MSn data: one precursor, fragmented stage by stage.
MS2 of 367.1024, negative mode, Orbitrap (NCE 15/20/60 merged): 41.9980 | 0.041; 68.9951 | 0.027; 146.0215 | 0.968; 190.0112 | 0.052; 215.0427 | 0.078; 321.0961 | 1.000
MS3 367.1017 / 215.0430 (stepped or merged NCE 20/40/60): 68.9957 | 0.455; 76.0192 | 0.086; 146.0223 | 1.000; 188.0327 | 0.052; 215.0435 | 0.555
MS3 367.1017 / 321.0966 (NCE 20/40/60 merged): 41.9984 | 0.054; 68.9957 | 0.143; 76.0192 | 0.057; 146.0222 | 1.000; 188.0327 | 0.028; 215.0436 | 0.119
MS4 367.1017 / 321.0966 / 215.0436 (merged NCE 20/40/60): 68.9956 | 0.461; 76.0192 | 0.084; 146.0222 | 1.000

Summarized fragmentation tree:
C16H14F3N4O3-, minus CH2O2 gives C15H12F3N4O-, minus C6H6N2 gives C9H6F3N2O-
Which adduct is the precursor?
[M+HCOO]-
State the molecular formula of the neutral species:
C15H13F3N4O
Inferred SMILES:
O=C(NC1CN(c2ccccn2)C1)c1ccc(C(F)(F)F)nc1
Name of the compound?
N-[1-(pyridin-2-yl)azetidin-3-yl]-6-(trifluoromethyl)pyridine-3-carboxamide
